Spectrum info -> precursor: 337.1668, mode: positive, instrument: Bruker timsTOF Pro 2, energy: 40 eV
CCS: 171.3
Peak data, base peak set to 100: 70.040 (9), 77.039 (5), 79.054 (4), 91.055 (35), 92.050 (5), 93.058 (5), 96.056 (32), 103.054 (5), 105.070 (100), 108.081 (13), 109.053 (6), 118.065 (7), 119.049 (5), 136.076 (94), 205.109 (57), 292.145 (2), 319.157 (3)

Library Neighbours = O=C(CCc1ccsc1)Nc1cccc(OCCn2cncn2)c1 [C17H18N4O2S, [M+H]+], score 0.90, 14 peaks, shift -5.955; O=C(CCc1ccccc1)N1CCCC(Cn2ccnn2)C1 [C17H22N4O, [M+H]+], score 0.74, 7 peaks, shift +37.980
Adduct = [M+H]+
Formula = C19H20N4O2
Fragments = 205.109 C10H13N4O+, 136.076 C8H10NO+, 118.065 C8H8N+, 108.081 C7H10N+, 105.070 C8H9+, 96.056 C4H6N3+, 91.055 C7H7+, 70.040 C2H4N3+
Diagnostic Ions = 91.055 = benzyl/tropylium
Smiles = O=C(CCc1ccccc1)Nc1cccc(OCCn2cncn2)c1
